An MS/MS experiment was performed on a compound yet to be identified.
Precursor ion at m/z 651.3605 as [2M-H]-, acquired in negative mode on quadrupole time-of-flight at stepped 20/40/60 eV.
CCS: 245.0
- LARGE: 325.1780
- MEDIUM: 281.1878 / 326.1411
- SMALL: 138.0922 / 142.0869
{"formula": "C16H26N2O5", "smiles": "CC(C)C(C(=O)O)N1CCC(NC(=O)C2(C)CCOCC2)C1=O"}
